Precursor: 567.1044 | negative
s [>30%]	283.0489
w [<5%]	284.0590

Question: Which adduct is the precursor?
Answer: [2M-H]-
Question: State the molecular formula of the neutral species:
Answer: C12H13ClN2O4
Question: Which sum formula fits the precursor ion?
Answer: C24H25Cl2N4O8-
Question: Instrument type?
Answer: Bruker timsTOF Pro 2
Question: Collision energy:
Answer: 20 eV
Question: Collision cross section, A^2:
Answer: 228.7
